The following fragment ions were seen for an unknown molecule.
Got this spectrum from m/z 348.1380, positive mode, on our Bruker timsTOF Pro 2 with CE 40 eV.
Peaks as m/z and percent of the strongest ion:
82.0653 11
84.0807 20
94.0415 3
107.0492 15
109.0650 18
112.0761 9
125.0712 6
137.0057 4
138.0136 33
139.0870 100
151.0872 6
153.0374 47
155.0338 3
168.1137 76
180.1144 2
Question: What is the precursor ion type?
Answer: [M+H]+
Question: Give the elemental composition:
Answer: C17H21N3O3S
Question: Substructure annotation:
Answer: amide; methoxy; thioether; benzene ring; piperidine
Question: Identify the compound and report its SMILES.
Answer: COc1cccc(SCC(=O)N2CCCC(c3nc(C)no3)C2)c1
